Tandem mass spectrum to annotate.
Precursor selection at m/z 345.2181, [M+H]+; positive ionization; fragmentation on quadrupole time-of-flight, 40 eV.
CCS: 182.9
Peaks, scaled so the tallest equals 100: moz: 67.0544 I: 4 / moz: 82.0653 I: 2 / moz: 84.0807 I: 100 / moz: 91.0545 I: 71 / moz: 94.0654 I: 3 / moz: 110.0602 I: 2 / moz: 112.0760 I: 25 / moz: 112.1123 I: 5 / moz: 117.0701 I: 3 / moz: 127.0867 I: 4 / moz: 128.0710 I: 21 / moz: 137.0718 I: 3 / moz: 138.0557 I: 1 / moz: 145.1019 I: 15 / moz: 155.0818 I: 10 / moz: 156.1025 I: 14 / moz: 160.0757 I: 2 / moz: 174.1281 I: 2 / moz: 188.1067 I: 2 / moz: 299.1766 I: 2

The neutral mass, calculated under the [M+H]+ assumption, is 345.2181 - 1.0073 = 344.2108 Da.
Accurate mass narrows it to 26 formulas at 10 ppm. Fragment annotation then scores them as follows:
C17H29FN2O4 -0.9 ppm, 92%
C20H28N2O3 +2.4 ppm, 100%
C14H29N6O2P +5.4 ppm, 99%
C13H25FN8O2 +6.9 ppm, 98%
Highest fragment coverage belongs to C20H28N2O3, which deviates by +2.4 ppm and has RDBE 8.
Explaining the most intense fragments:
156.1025 C8H14NO2+, loss of C12H15NO
155.0818 C7H11N2O2+, loss of C13H18O
145.1019 C11H13+, loss of C9H16N2O3
128.0710 C6H10NO2+, loss of C14H19NO
112.0760 C6H10NO+, loss of C14H19NO2
91.0545 C7H7+, loss of C13H22N2O3
84.0807 C5H10N+, loss of C15H19NO3; tetrahydropyridinium (piperidine type)
These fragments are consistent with ethyl 3-{[(1-phenylcyclobutyl)methyl]carbamoyl}piperidine-1-carboxylate, C20H28N2O3 (CCOC(=O)N1CCCC(C(=O)NCC2(c3ccccc3)CCC2)C1).
